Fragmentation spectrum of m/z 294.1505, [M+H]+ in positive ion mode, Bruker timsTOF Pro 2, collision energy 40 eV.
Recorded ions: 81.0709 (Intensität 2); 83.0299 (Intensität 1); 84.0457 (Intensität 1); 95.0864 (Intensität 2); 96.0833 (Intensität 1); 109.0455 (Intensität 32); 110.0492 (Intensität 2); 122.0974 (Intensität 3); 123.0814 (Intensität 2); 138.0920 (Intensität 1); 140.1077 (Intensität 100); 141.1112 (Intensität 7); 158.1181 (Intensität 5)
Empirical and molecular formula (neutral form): C16H20FNO3. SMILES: O=C(O)CCC1CCCCN1C(=O)Cc1ccc(F)cc1.
